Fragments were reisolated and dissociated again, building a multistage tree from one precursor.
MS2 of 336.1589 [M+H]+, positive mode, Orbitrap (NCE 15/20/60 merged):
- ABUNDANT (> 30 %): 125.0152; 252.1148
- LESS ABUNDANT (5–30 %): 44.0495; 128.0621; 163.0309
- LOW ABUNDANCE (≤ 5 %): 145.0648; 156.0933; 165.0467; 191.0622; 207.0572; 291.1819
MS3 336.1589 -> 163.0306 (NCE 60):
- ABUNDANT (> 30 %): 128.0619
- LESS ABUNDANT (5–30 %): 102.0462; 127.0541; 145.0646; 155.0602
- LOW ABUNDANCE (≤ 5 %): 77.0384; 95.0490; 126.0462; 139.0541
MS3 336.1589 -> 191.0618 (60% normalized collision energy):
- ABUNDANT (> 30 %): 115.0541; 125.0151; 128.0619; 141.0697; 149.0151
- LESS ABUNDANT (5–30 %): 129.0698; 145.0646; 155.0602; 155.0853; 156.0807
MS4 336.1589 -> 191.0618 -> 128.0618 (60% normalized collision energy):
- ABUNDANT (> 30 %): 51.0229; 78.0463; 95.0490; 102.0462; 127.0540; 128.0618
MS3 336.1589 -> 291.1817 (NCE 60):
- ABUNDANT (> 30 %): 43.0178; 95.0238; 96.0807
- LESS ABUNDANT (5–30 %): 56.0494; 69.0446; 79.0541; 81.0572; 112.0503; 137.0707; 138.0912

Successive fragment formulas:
C16H23ClN5O+ -(C6H15N5O)-> C10H8Cl+
C16H23ClN5O+ -(C4H11N5O)-> C12H12Cl+ -(C2H4Cl)-> C10H8+
Which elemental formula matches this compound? C16H22ClN5O. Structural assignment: CC(NCC1(c2ccc(Cl)cc2)CCOCC1)c1nnnn1C.
